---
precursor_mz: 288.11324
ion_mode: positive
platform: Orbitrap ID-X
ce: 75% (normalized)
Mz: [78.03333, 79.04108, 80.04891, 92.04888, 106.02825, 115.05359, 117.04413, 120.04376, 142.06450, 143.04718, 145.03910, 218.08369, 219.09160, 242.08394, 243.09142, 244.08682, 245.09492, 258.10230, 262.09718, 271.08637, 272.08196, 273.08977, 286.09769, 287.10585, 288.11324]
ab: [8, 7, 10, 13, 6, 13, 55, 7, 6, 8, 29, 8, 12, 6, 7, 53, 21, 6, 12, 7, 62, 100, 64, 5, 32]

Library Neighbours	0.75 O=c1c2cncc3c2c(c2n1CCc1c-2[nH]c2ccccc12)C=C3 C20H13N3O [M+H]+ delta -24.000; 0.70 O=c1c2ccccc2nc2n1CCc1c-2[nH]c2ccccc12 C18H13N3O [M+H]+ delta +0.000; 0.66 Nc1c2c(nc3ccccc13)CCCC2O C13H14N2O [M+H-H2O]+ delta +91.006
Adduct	[M+H]+
Candidate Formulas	C18H13N3O (+0.4 ppm), C10H14F5N3O (+0.9 ppm), C11H23Cl2NO3 (+1.6 ppm), C10H17N5O3S (+2.6 ppm), C9H19ClFN3O4 (+4.0 ppm); 17 CHNOPSFCl formulas within 5 ppm
Formula	C18H13N3O
Np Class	Alkaloids > Tryptophan alkaloids > Carboline alkaloids
Smiles	O=c1c2cnccc2cc2n1CCc1c-2[nH]c2ccccc12
Name	Parvine
Reported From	Sarcocephalus latifolius, Sarcocephalus pobeguinii, Nauclea parva, Nauclea orientalis
